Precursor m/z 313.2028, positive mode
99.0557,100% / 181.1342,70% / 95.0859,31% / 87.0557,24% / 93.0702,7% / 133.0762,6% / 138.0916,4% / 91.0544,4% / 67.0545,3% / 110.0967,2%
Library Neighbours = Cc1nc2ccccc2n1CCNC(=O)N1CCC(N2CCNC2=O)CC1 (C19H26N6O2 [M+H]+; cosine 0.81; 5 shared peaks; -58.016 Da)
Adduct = [M+H]+
Formula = C18H24N4O
Groups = urea; benzene ring; pyrrolidine; imidazole
Smiles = C1CC2CCCC2N1C(=O)NCCn1c(C)nc2ccccc21
Name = rac-(3aR,6aR)-N-[2-(2-methyl-1H-1,3-benzodiazol-1-yl)ethyl]-octahydrocyclopenta[b]pyrrole-1-carboxamide
Instrument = Bruker timsTOF Pro 2
Collision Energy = 60 eV
Ccs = 171.5
